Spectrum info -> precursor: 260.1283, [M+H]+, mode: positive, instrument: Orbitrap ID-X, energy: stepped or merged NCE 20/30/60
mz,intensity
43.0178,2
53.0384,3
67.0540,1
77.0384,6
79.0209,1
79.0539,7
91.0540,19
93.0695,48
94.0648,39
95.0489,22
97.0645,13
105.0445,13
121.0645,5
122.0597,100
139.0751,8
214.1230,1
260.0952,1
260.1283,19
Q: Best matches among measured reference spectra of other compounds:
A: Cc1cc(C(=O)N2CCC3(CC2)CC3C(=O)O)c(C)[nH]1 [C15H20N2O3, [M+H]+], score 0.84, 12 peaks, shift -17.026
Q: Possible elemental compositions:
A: C15H17NO3 (+0.7 ppm), C8H17N7OS (-2.0 ppm), C10H18ClN5O (+4.0 ppm), C9H18N5O2P (+4.7 ppm); 9 CHNOPSFCl formulas within 5 ppm
Q: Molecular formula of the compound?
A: C15H17NO3
Q: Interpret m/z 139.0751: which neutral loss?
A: C7H7NO
Q: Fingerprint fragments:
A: 91.0540 = benzyl/tropylium; 77.0384 = phenyl
Q: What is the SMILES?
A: CC=CC=CC(CC(=O)O)Nc1ccc(C=O)cc1
